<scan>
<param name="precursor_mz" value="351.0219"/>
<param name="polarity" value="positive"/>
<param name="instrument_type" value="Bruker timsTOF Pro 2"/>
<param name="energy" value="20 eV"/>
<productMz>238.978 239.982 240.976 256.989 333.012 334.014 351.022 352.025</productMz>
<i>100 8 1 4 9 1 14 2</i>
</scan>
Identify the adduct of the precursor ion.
[M+H]+
Neutral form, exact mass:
350.0137
Formulas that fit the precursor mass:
C15H9Cl2FN4O (+2.5 ppm), C12H14O8S2 (+4.6 ppm), C15H11ClN2O4S (+5.2 ppm); 144 CHNOPSFCl formulas within 10 ppm
Which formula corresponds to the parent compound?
C15H9Cl2FN4O
Assigned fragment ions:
333.012 C15H8Cl2FN4+, 238.978 C10H5Cl2N2O+
List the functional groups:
amide; benzene ring; pyridine; pyrazole; aryl fluoride; aryl chloride
Putative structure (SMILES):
O=C(Nc1cccc(F)n1)c1ccn(-c2ccc(Cl)cc2Cl)n1
Give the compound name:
1-(2,4-dichlorophenyl)-N-(6-fluoropyridin-2-yl)-1H-pyrazole-3-carboxamide
